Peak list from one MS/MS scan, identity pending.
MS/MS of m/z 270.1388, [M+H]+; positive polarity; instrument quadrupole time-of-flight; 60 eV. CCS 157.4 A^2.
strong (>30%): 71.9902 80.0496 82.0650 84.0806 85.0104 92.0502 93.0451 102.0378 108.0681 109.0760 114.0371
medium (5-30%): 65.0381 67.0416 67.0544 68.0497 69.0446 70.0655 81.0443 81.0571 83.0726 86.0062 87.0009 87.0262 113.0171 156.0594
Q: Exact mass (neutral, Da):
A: 269.1310
Q: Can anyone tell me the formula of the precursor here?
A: C11H20N5OS+
Q: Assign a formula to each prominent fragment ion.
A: 109.0760 C6H9N2+; 108.0681 C6H8N2+; 84.0806 C5H10N+; 82.0650 C5H8N+; 80.0496 C5H6N+
Q: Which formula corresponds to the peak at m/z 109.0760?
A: C6H9N2+
Q: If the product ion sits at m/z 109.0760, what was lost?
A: C5H11N3OS
Q: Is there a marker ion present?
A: 84.0806 = tetrahydropyridinium (piperidine type)
Q: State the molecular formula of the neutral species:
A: C11H19N5OS
Q: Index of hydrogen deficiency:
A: 5
Q: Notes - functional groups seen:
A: aniline nitrogen, urea, piperidine
Q: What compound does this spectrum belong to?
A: 3-{[3-(propan-2-yl)-1,2,4-thiadiazol-5-yl]amino}piperidine-1-carboxamide
Q: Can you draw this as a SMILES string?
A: CC(C)c1nsc(NC2CCCN(C(N)=O)C2)n1
